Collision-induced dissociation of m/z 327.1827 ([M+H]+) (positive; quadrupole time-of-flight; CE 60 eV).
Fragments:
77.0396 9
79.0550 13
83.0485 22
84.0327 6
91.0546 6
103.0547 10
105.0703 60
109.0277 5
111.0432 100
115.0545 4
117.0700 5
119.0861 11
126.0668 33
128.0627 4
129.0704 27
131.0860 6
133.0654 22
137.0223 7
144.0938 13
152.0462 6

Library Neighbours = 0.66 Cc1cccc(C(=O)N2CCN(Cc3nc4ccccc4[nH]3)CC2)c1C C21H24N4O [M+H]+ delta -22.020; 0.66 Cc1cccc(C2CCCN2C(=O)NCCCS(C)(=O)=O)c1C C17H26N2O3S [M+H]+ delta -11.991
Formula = C18H22N4O2
Diagnostic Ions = 91.0546 = benzyl/tropylium, 77.0396 = phenyl
Groups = methoxy, urea, benzene ring, pyrrolidine, pyrimidine
Smiles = COc1cncnc1NC(=O)N1CCCC1c1cccc(C)c1C
